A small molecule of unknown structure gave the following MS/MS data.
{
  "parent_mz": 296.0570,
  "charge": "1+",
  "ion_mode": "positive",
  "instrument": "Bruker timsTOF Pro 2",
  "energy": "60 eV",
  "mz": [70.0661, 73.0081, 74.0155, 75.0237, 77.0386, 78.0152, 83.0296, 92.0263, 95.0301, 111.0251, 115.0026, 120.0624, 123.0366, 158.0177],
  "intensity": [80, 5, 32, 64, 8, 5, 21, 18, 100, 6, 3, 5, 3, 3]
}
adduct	[M+H]+
neutral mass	295.0490
precursor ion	C11H13F3NO3S+
fragments	77.0386 C6H5+; 74.0155 C6H2+; 70.0661 C4H8N+
diagnostic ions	77.0386 = phenyl; 70.0661 = pyrrolinium (proline/pyrrolidine immonium)
formula	C11H12F3NO3S
rdbe	5
groups	sulfonamide, benzene ring, pyrrolidine, trifluoromethyl
smiles	O=S(=O)(c1ccccc1OC(F)(F)F)N1CCCC1
